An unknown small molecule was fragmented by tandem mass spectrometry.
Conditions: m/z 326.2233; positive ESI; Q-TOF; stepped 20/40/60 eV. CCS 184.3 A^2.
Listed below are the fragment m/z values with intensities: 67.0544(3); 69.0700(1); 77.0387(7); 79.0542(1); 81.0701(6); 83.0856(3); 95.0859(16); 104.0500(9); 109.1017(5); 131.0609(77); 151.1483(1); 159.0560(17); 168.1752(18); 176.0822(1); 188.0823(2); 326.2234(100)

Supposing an [M+H]+ ion, M works out to 326.2233 - 1.0073 = 325.2160 Da.
Considering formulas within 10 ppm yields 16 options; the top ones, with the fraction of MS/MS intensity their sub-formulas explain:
C17H28FN3O2 -1.6 ppm, 41%
C20H27N3O +1.9 ppm, 98%
C18H32NO2P -3.2 ppm, 41%
C13H24FN9 +6.6 ppm, 87%
Flag: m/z 159.0560 has no C13H24FN9-derived formula; C20H27N3O gives C9H7N2O+.
C20H27N3O explains the most fragment signal, so it is taken as the formula (+1.9 ppm, 9 rings plus double bonds).
Breaking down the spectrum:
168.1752 C11H22N+, loss of C9H6N2O
159.0560 C9H7N2O+, loss of C11H21N
131.0609 C8H7N2+, loss of C12H21NO
104.0500 C7H6N+, loss of C13H22N2O
95.0859 C7H11+, loss of C13H17N3O
Everything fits O=C(Cc1n[nH]c2ccccc12)N1CCCC1CC1CCCCC1, a C20H27N3O molecule.
